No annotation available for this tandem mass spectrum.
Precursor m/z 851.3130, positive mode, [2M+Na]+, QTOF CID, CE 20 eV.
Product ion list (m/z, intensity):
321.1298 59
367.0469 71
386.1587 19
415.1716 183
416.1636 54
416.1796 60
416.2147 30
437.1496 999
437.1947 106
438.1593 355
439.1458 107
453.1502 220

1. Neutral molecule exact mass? 414.1613
2. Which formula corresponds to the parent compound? C22H26N2O4S
3. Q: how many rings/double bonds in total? 11
4. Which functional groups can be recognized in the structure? amide; sulfonamide; benzene ring; piperidine
5. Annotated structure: O=C(NC1CCN(S(=O)(=O)C2CC2)CC1)C(Oc1ccccc1)c1ccccc1
